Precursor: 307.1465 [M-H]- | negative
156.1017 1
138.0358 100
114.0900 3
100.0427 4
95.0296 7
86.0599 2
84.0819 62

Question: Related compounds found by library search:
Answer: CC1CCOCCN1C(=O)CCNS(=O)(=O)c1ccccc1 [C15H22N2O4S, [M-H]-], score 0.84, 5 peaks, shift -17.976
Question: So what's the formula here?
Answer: C16H21FN2O3
Question: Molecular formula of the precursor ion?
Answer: C16H20FN2O3-
Question: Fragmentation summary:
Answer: 138.0358 C7H5FNO-, 95.0296 C6H4F-, 84.0819 C5H10N-
Question: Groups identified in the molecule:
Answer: amide; benzene ring; aryl fluoride
Question: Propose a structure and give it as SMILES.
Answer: CC1CCOCCN1C(=O)CCNC(=O)c1ccc(F)cc1
Question: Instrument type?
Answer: Bruker timsTOF Pro 2
Question: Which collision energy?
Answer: 40 eV
Question: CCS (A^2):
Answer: 171.4
